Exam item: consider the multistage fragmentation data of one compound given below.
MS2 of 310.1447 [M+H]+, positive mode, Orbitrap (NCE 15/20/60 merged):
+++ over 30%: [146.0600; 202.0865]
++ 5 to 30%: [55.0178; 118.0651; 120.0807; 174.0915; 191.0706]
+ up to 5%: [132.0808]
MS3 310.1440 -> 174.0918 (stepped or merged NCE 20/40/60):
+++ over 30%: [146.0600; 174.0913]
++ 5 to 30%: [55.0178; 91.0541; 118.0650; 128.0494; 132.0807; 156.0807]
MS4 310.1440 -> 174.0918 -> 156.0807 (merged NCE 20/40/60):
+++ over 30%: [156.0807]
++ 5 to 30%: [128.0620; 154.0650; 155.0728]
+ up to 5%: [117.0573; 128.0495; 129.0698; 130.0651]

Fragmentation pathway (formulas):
C19H20NO3+ -(C8H8O2)-> C11H12NO+ -(H2O)-> C11H10N+
{"formula": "C19H19NO3", "smiles": "Cc1ccc(OC(=O)CCC(=O)N2CCc3ccccc32)cc1"}
